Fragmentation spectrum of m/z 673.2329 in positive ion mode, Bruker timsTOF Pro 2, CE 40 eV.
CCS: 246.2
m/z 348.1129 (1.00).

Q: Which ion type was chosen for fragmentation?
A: [2M+Na]+
Q: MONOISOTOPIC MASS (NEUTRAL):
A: 325.1227
Q: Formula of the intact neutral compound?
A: C18H16FN3O2
